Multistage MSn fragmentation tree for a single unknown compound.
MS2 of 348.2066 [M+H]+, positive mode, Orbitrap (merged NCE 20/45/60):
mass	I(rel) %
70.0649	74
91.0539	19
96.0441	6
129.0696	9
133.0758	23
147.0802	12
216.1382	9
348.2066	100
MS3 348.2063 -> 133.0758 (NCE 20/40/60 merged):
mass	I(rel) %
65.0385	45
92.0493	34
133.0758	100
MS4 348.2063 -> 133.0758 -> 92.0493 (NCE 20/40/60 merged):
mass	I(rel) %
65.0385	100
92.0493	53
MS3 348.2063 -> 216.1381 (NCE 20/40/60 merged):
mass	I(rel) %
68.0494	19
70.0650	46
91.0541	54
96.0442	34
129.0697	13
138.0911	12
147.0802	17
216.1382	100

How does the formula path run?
C22H26N3O+ -(C14H17NO)-> C8H9N2+ -(C2H3N)-> C6H6N+
C22H26N3O+ -(C8H8N2)-> C14H18NO+
formula: C22H25N3O
smiles: Cc1nc2ccccc2n1C1CCN(C(=O)CCCc2ccccc2)C1
